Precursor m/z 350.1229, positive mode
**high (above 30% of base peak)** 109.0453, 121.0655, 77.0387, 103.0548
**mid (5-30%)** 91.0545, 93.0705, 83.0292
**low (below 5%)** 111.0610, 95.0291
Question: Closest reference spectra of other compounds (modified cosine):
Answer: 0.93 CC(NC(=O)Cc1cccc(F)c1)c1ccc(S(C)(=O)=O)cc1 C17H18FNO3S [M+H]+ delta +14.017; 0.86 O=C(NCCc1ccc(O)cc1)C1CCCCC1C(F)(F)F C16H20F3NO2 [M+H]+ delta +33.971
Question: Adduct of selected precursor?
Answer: [M+H]+
Question: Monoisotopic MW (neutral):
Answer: 349.1148
Question: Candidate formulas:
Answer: C18H20FNO3S (+2.4 ppm), C10H24FN3O5S2 (+4.2 ppm), C17H23Cl2F2N (-5.6 ppm), C13H20F5NO2S (+6.1 ppm), C12H21Cl2N7O (-8.1 ppm); 79 CHNOPSFCl formulas within 10 ppm
Question: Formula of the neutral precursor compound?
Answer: C18H20FNO3S
Question: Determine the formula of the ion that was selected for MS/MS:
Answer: C18H21FNO3S+
Question: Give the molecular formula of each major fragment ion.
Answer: 111.0610 C7H8F+, 109.0453 C7H6F+, 103.0548 C8H7+, 91.0545 C7H7+, 77.0387 C6H5+
Question: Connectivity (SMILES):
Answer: CC(c1ccc(S(C)(=O)=O)cc1)N(C)C(=O)Cc1cccc(F)c1
Question: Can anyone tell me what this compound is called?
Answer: 2-(3-fluorophenyl)-N-[1-(4-methanesulfonylphenyl)ethyl]-N-methylacetamide
Question: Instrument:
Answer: Bruker timsTOF Pro 2
Question: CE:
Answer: 60 eV
Question: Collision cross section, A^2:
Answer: 189.0
